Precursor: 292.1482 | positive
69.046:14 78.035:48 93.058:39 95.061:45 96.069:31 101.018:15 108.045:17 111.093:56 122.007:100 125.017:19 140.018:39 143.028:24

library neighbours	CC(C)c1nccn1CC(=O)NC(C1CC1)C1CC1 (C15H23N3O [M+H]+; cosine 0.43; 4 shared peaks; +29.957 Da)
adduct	[M+H]+
neutral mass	291.1405
candidate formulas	C15H21N3OS (+1.3 ppm), C14H23ClFNO2 (+2.7 ppm), C12H19F2N3O3 (+5.1 ppm); 21 CHNOPSFCl formulas within 10 ppm
formula	C15H21N3OS
smiles	CC(C)c1cnc(S(=O)Cc2ccccn2)n1C(C)C
instrument	Bruker timsTOF Pro 2
collision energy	60 eV
ccs	166.8
